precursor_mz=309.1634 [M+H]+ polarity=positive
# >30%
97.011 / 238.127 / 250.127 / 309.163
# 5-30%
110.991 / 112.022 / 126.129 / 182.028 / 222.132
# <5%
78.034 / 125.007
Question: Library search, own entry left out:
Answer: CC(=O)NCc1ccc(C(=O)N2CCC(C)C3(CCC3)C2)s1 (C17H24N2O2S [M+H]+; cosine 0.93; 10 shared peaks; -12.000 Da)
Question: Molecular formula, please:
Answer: C16H24N2O2S
Question: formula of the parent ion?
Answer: C16H25N2O2S+
Question: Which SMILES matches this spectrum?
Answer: CCC1(C)CCCN(C(=O)c2ccc(CNC(C)=O)s2)C1
Question: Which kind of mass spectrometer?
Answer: Bruker timsTOF Pro 2
Question: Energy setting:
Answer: 20/40/60 eV combined
Question: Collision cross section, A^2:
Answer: 174.9
